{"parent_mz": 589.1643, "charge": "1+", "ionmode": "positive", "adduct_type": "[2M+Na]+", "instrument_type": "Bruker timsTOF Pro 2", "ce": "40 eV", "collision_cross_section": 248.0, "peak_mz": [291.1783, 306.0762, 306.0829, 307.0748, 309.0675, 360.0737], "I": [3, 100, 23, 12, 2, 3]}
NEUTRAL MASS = 283.0878
FORMULA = C13H17NO4S
